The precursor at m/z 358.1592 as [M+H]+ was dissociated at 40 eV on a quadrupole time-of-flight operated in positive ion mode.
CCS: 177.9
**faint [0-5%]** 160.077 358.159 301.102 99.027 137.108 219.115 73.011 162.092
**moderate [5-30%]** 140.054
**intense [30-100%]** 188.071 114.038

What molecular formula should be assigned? C19H23N3O2S. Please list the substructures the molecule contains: amide, lactam, benzene ring, thiazole. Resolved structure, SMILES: c1cc(C(=O)N(C)C(C)c2sc(C)nc2C)ccc1N1CCCC1=O.
